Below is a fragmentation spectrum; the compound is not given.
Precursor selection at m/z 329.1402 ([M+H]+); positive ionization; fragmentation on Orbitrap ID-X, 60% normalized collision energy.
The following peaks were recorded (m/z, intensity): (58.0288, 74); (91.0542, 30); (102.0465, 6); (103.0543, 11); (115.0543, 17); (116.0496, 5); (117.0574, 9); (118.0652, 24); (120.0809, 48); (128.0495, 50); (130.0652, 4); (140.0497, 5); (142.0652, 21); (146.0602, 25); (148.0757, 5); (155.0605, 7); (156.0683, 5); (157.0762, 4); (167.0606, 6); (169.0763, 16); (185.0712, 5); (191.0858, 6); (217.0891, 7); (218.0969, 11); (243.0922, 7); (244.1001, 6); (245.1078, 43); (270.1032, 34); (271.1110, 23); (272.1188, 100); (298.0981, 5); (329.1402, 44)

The [M+H]+ assignment implies a neutral mass of 329.1402 - 1.0073 = 328.1329 Da.
5 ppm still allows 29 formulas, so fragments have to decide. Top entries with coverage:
C20H16N4O +1.6 ppm, 100%
C17H17FN4O2 -1.9 ppm, 66%
C8H19F2N8O2P -2.3 ppm, 66%
C10H14F2N10O +2.8 ppm, 100%
C12H20N6O3S +3.5 ppm, 92%
Parsimony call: C20H16N4O (+1.6 ppm, RDBE 15) beats C10H14F2N10O, which covers the fragments equally but needs more heteroatom kinds.
My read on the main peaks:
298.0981 C19H12N3O+, loss of methylamine (CH5N)
272.1188 C18H14N3+, loss of C2H3NO
270.1032 C18H12N3+, loss of C2H5NO
118.0652 C8H8N+, loss of C12H9N3O
117.0574 C8H7N+, loss of C12H10N3O
116.0496 C8H6N+, loss of C12H11N3O
58.0288 C2H4NO+, loss of C18H13N3
Fragment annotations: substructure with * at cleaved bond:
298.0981 *C(=O)c1ccc(-c2cnc3cnc(-c4ccccc4)cn23)cc1
272.1188 *c1ccc(-c2cnc3cnc(-c4ccccc4)cn23)cc1
270.1032 *c1ccc(-c2cnc3cnc(-c4ccccc4)cn23)cc1
58.0288 *C(=O)NC
Identified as AZ32 (C20H16N4O); SMILES: CNC(=O)c1ccc(-c2cnc3cnc(-c4ccccc4)cn23)cc1
